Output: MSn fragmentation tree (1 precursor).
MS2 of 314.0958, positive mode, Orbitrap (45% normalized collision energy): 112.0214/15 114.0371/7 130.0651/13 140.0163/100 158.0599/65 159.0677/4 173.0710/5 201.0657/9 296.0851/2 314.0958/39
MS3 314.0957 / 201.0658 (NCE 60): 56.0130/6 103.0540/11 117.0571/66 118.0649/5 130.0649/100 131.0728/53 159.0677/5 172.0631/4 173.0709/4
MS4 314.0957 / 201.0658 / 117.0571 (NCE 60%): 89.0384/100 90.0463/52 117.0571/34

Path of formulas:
C16H16N3O2S+, minus C5H7NS gives C11H9N2O2+, minus C3H2NO2 gives C8H7N+
1. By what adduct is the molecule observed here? [M+H]+
2. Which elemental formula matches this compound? C16H15N3O2S
3. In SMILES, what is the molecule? Cc1nc(C)c(C(=O)NCc2ccc(-c3ccco3)nc2)s1
